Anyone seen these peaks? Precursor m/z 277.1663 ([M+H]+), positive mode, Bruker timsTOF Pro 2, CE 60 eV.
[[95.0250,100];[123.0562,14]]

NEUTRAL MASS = 276.1586
FORMULA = C14H20N4O2
PRECURSOR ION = C14H21N4O2+
GROUPS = amide, lactam, piperazine, pyrazole
SMILES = CCn1cc(C(=O)N2CC(=O)NC3CCCCC32)cn1
